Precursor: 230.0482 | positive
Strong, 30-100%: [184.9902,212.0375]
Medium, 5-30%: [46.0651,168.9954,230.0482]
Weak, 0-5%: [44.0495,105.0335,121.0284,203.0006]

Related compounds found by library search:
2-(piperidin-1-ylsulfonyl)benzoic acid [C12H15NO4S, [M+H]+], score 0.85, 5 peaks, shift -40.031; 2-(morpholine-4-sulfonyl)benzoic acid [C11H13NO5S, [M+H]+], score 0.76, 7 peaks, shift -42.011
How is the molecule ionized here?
[M+H]+
What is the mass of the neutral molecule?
229.0409
Identify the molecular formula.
C9H11NO4S
Which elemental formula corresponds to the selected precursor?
C9H12NO4S+
Moieties:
carboxylic acid, sulfonamide, benzene ring
Which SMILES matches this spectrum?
CN(C)S(=O)(=O)c1ccccc1C(=O)O
Which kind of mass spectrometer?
Orbitrap ID-X
Energy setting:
NCE 20%
